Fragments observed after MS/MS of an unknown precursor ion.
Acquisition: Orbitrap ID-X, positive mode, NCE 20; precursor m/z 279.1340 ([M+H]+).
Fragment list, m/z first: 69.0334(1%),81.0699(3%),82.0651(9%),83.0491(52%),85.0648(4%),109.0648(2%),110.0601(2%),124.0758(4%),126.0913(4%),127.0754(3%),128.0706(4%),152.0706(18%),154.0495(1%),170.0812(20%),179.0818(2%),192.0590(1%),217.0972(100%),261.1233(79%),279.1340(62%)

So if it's [M+H]+, the molecule itself is 279.1340 - 1.0073 = 278.1267 Da.
A 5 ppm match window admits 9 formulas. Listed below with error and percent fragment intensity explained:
C14H18N2O4 +0.2 ppm, 100%
C9H19ClN6O2 +3.3 ppm, 61%
C8H19N6O3P +3.9 ppm, 74%
The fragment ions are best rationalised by C14H18N2O4 (delta +0.2 ppm, RDBE 7).
MS2 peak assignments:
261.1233 C14H17N2O3+, loss of water (H2O)
217.0972 C12H13N2O2+, loss of C2H6O2
170.0812 C8H12NO3+, loss of C6H7NO
152.0706 C8H10NO2+, loss of C6H9NO2
128.0706 C6H10NO2+, loss of C8H9NO2
83.0491 C5H7O+, loss of C9H12N2O3
82.0651 C5H8N+, loss of C9H11NO4
Our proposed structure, O=C(O)CC1CCN(C(=O)c2cc(C3CC3)on2)CC1, matches the formula C14H18N2O4.
